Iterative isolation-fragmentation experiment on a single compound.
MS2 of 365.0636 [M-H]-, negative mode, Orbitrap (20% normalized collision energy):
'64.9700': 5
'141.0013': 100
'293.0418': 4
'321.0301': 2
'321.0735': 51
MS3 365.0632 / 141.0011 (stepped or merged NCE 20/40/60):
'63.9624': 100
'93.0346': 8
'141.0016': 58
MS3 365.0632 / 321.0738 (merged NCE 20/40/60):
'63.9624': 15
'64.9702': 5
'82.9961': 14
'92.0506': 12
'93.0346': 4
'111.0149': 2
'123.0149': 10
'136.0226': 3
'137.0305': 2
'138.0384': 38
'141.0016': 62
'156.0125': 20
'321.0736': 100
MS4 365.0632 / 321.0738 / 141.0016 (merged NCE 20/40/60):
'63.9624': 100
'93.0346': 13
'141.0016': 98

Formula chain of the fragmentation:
C16H17N2O4S2-, minus C10H12N2O2S gives C6H5O2S-
C16H17N2O4S2-, minus CO2 gives C15H17N2O2S2-, minus C9H12N2S gives C6H5O2S-
FORMULA	C16H18N2O4S2
SMILES	O=C(O)C(c1ccsc1)N1CCN(S(=O)(=O)c2ccccc2)CC1
